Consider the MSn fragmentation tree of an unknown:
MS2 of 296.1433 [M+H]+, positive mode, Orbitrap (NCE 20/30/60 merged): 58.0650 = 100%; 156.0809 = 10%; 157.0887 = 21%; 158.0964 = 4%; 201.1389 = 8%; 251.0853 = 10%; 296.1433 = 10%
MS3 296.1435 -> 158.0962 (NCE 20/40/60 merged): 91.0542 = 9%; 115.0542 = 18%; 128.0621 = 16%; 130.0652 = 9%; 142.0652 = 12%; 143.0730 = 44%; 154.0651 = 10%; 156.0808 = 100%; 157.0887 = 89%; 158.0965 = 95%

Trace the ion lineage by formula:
C14H22N3O2S+ -(C3H10N2O2S)-> C11H12N+
Formula	C14H21N3O2S
Class	Indoles and derivatives / Tryptamines and derivatives
Smiles	CNS(=O)(=O)Cc1ccc2[nH]cc(CCN(C)C)c2c1
Name	sumatriptan
